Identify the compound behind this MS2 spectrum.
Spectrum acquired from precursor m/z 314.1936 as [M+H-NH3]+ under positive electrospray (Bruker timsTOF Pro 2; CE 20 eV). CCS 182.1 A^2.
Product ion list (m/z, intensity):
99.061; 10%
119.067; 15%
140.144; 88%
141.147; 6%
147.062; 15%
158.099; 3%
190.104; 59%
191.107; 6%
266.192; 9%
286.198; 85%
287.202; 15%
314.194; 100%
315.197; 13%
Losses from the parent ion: CO (carbon monoxide) to 286.198. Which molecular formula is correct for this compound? C17H28F2N2O2. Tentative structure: C1CCCCC1CCN(CC(N)=O)C(=O)C1CCCC(F)(F)C1.
